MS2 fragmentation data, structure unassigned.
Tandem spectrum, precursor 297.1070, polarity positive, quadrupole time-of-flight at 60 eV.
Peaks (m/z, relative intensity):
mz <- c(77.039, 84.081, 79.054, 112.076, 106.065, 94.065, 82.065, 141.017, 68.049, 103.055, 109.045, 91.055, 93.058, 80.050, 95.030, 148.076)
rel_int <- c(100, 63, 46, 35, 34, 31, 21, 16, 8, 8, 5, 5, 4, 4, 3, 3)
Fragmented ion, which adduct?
[M+H]+
Which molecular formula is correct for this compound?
C14H17FN2O2S
Deduced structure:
NC(=O)C1CCN(C(=O)CSc2cccc(F)c2)CC1
